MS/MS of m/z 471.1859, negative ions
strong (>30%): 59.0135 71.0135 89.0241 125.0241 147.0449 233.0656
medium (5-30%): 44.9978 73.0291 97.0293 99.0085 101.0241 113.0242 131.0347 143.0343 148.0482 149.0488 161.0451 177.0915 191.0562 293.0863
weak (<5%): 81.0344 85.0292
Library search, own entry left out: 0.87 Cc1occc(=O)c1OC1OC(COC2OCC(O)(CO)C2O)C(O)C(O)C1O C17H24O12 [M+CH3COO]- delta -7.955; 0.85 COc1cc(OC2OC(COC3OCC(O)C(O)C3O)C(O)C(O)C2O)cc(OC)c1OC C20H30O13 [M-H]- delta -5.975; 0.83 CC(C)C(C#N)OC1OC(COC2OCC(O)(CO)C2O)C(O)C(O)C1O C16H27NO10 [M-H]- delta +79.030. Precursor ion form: [M-H]-. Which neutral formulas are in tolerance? C22H32O11 (-2.7 ppm), C11H28F4N10O4S (-4.3 ppm), C17H35ClFN6O2PS (-4.4 ppm), C13H26F2N10O7 (-4.7 ppm); 125 CHNOPSFCl formulas within 5 ppm. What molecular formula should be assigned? C22H32O11. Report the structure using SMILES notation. CC(C)=CCc1cc(OC2OC(COC3OCC(O)(CO)C3O)C(O)C(O)C2O)ccc1O. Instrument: Orbitrap ID-X. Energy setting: NCE 30.
